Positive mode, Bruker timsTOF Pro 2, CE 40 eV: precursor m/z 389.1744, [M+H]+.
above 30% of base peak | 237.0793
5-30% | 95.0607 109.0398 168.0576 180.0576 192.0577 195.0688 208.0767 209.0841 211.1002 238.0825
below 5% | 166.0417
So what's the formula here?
C20H25ClN4O2
Name:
1-(5-chloro-2-methylphenyl)-4-[(2S,3S)-2-(1-methyl-1H-pyrazol-4-yl)oxolane-3-carbonyl]piperazine
Output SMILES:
Cc1ccc(Cl)cc1N1CCN(C(=O)C2CCOC2c2cnn(C)c2)CC1
